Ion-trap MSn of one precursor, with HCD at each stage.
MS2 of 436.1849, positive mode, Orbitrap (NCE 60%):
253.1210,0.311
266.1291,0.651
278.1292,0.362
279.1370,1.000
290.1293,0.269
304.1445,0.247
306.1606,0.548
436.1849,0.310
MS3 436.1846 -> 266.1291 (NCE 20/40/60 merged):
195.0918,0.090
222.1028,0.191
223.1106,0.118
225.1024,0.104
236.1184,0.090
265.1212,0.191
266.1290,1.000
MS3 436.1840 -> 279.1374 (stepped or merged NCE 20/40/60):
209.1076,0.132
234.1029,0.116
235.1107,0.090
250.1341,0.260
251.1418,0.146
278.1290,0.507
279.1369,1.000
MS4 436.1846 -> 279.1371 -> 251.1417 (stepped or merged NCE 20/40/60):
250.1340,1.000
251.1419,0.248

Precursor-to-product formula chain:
C22H25F3N3O3+ -(C6H9F3O2)-> C16H16N3O+
- Precursor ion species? [M+H]+
- Best-fit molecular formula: C22H24F3N3O3
- Assigned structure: n1(CCOC(F)(F)F)c(C2CCOCC2)nc2ccc(-c3cc(C)c(=O)n(C)c3)cc21
